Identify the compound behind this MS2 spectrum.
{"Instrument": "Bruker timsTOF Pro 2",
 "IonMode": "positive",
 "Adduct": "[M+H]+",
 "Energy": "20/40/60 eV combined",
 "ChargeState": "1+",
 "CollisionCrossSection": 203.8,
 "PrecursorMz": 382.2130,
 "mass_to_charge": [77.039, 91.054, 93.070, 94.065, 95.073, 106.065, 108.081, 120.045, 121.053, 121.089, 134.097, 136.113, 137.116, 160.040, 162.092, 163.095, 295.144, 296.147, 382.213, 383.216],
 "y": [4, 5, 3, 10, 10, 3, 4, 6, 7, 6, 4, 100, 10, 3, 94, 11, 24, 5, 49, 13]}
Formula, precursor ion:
C22H28N3O3+
For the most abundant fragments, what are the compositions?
295.144 C18H19N2O2+; 162.092 C10H12NO+; 136.113 C9H14N+; 121.089 C8H11N+; 121.053 C7H7NO+; 120.045 C7H6NO+; 95.073 C6H9N+; 94.065 C6H8N+
What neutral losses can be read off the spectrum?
C4H9NO (morpholine) to 295.144
Diagnostic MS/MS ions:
77.039 = phenyl
State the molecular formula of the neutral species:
C22H27N3O3
What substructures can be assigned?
amide, benzene ring, morpholine
Assigned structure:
Cc1c(NC(=O)c2cc(C)n(C3CC3)c2C)cccc1C(=O)N1CCOCC1
Name:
1-cyclopropyl-2,5-dimethyl-N-[2-methyl-3-(morpholine-4-carbonyl)phenyl]-1H-pyrrole-3-carboxamide
